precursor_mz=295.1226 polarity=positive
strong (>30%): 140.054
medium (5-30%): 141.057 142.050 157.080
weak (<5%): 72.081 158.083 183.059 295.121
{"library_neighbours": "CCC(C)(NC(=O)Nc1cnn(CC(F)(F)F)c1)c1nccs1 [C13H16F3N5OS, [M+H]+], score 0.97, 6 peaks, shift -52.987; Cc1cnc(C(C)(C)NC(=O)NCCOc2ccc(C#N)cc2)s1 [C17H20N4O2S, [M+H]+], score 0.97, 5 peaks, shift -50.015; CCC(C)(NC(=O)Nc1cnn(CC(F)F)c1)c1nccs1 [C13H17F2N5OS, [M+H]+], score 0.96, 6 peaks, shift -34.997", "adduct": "[M+H]+", "neutral_mass": "294.1150", "candidate_formulas": "C13H15F5N2 (-0.7 ppm), C13H18N4O2S (+0.9 ppm), C20H19Cl (-7.5 ppm), C11H17F3N4S (+9.3 ppm); 30 CHNOPSFCl formulas within 10 ppm", "formula": "C13H18N4O2S", "fragments": "183.059 C8H11N2OS+, 157.080 C7H13N2S+, 140.054 C7H10NS+", "smiles": "CCC(C)(NC(=O)Nc1c(C)noc1C)c1nccs1", "instrument": "Bruker timsTOF Pro 2", "collision_energy": "20 eV", "ccs": "164.4"}
